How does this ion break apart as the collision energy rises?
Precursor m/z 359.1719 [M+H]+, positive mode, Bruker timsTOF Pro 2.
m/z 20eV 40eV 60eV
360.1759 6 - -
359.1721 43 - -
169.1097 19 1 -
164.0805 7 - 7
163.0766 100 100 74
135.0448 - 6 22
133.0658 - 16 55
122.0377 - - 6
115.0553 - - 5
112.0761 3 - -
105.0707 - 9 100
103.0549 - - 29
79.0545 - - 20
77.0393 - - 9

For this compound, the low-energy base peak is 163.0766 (C10H11O2+) and the high-energy base peak is 105.0707 (C8H9+).
Question: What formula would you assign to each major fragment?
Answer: 169.1097 C7H13N4O+, 163.0766 C10H11O2+, 133.0658 C9H9O+, 105.0707 C8H9+, 103.0549 C8H7+, 79.0545 C6H7+
Question: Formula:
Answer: C18H22N4O4
Question: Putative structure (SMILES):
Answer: COC1CN(C(=O)C(C)(C)c2ccc3c(c2)OCO3)CC1c1c[nH]nn1
